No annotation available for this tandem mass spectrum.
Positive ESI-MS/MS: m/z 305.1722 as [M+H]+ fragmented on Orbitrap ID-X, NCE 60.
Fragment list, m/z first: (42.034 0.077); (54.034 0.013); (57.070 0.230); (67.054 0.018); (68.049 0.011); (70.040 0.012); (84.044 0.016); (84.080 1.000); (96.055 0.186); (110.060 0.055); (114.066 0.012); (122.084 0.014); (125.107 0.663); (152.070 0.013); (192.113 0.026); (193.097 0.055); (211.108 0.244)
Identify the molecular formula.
C14H20N6O2
Tentative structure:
Cc1nc(C(C)(C)C)[nH]c(=O)c1C(=O)NC(C)c1ncn[nH]1
